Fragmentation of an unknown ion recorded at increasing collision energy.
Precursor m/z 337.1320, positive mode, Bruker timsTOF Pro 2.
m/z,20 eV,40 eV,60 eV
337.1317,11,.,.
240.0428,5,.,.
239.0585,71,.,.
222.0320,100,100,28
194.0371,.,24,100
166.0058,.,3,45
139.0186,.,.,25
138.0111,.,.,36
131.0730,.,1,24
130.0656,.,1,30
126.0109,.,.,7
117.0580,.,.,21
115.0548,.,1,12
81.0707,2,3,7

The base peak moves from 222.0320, C11H9ClNO2+, at the lowest energy to 194.0371, C10H9ClNO+, at the highest.
{"adduct": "[M+H]+", "formula": "C17H21ClN2O3", "name": "2-chloro-N-[1-(hydroxymethyl)cyclopentyl]-5-(2-oxopyrrolidin-1-yl)benzamide", "smiles": "O=C(NC1(CO)CCCC1)c1cc(N2CCCC2=O)ccc1Cl"}
